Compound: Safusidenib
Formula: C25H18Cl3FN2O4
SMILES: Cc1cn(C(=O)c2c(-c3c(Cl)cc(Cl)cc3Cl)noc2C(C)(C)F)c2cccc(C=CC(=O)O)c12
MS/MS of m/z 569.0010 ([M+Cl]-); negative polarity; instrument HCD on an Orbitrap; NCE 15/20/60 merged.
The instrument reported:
- large [>30%]: 156.081 / 533.023
- medium [5-30%]: 142.066
